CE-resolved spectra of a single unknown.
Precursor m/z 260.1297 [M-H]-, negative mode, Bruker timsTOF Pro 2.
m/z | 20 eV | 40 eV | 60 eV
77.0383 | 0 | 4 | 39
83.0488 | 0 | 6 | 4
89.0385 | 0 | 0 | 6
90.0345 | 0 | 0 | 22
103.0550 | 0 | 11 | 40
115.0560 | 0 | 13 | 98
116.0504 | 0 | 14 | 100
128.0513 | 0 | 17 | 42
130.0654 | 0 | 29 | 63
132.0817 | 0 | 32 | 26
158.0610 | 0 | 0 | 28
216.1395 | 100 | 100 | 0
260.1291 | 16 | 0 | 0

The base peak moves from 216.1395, C14H18NO-, at the lowest energy to 116.0504, C8H6N-, at the highest.
Formula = C15H19NO3
Smiles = CC(C)CC(=O)N1CCCc2c(C(=O)O)cccc21
Name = 1-(3-methylbutanoyl)-1,2,3,4-tetrahydroquinoline-5-carboxylic acid
